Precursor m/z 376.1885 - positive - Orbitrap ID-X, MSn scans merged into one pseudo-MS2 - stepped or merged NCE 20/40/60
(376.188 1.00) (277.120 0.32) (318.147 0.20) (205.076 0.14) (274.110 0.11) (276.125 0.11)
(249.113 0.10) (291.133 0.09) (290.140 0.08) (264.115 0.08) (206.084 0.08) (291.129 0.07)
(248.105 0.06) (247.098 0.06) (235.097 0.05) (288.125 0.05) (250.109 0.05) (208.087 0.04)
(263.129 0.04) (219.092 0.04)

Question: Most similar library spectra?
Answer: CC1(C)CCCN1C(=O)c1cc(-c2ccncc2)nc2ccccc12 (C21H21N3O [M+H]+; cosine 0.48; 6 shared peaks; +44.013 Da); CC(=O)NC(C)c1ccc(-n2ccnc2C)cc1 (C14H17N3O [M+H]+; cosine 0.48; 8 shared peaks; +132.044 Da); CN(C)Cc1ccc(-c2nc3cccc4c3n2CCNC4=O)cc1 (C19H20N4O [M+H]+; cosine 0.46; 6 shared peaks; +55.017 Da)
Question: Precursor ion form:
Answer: [M+H]+
Question: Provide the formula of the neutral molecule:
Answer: C20H21N7O
Question: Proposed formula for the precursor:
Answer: C20H22N7O+
Question: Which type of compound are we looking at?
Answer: Naphthyridines
Question: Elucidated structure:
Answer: n1ccc2c(-c3ccnn3C)cc(N3CCOCC3C)nc2c1-c1ccn[nH]1
